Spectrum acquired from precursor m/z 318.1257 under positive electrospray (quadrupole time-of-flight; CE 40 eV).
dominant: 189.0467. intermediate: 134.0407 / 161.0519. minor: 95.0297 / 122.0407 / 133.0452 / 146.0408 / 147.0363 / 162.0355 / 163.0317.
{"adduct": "[M+H]+", "formula": "C16H16FN3O3", "smiles": "O=C(NC(CC1CC1)C(=O)O)c1cnn(-c2ccc(F)cc2)c1"}
